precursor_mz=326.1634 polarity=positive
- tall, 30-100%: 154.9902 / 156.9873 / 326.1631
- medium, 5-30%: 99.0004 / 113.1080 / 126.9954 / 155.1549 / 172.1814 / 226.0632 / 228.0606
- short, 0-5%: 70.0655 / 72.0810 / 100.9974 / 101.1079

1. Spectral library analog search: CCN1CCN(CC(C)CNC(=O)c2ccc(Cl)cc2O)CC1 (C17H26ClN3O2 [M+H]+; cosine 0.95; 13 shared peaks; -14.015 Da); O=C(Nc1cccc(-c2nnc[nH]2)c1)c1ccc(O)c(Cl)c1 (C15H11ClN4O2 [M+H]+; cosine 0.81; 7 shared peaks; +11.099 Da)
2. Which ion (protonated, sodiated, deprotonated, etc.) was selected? [M+H]+
3. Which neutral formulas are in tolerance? C13H27NO6S (+0.7 ppm), C16H24ClN3O2 (+1.3 ppm), C14H28FNO2S2 (+4.8 ppm); 32 CHNOPSFCl formulas within 10 ppm
4. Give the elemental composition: C16H24ClN3O2
5. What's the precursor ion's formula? C16H25ClN3O2+
6. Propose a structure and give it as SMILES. CC(CNC(=O)c1ccc(Cl)cc1O)CN1CCN(C)CC1
7. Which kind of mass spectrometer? Bruker timsTOF Pro 2
8. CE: 20/40/60 eV combined
9. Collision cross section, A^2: 177.0
